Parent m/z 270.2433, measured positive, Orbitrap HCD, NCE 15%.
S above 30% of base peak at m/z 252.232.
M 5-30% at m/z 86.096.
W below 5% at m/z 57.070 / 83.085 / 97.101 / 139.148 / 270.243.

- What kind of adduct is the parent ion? [M+H]+
- What's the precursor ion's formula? C16H32NO2+
- Which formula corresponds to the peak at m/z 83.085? C6H11+
- Neutral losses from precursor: H2O (water) to 252.232
- Write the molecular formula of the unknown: C16H31NO2
- What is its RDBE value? 2
- State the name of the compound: 4-butyl-N-(2-hydroxy-2-methylbutyl)cyclohexane-1-carboxamide
- Proposed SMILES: CCCCC1CCC(C(=O)NCC(C)(O)CC)CC1
